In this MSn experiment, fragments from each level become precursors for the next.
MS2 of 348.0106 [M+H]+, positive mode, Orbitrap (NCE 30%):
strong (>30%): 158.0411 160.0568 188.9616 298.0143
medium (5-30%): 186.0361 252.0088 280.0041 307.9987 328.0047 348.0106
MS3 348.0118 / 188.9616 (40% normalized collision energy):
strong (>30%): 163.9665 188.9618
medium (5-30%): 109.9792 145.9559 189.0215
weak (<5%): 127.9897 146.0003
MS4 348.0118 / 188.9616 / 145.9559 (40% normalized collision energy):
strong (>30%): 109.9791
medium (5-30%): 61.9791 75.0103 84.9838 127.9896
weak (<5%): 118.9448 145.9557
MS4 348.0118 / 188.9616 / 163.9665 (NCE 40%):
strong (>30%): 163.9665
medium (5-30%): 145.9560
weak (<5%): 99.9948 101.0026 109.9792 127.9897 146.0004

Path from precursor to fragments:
C13H10Cl2F2N3O2+, minus C7H7F2NO gives C6H3Cl2N2O+, minus CHNO gives C5H2Cl2N+
Formula	C13H9Cl2F2N3O2
Smiles	O=C(Nc1ncc(Cl)cc1Cl)c1oc(C2CC2)nc1C(F)F
